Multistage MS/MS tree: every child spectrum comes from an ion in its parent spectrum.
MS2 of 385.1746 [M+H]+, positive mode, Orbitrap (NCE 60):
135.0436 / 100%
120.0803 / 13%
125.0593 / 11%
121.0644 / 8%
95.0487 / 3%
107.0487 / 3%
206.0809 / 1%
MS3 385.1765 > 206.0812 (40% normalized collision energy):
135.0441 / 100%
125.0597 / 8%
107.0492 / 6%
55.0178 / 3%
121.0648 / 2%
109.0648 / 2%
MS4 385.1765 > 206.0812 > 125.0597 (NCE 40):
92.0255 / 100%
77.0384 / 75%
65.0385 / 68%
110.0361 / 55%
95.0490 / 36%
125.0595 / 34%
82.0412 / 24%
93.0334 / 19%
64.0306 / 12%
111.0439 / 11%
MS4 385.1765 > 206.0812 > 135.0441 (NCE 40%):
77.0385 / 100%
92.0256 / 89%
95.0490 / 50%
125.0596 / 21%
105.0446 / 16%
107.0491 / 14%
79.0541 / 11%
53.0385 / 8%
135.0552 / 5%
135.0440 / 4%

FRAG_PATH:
C21H25N2O5+ -(C10H13NO2)-> C11H12NO3+ -(C3H5NO)-> C8H7O2+
FORMULA: C21H24N2O5
SMILES: COC(=O)C(Cc1ccccc1)NC(=O)CCNC(=O)c1cccc(OC)c1
